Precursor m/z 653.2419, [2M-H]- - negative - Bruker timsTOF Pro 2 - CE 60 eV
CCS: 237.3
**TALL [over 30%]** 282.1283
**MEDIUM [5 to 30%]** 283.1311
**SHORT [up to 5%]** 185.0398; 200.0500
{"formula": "C14H21N3O4S", "fragments": "282.1283 C13H20N3O2S-", "smiles": "CN(C)c1ccc(S(=O)(=O)N2CCCCC2CC(=O)O)cn1"}
